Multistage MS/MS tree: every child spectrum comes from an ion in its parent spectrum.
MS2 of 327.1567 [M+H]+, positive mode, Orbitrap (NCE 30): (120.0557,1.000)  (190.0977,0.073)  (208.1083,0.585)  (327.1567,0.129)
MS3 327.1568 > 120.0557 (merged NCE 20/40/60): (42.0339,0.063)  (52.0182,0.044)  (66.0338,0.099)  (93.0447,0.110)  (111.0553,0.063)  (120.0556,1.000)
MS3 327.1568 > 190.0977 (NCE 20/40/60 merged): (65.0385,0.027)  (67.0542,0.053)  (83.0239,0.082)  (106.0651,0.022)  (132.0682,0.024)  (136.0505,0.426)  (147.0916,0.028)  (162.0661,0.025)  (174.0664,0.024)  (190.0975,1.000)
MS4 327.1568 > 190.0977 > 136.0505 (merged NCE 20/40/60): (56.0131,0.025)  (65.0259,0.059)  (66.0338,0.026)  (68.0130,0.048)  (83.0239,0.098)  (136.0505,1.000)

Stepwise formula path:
C16H19N6O2+ -(C10H13N3O2)-> C6H6N3+
C16H19N6O2+ -(C6H7N3O)-> C10H12N3O+ -(C4H6)-> C6H6N3O+
FORMULA	C16H18N6O2
SMILES	Cn1nc(C2CCCOC2)cc1NC(=O)c1nccn2ccnc12
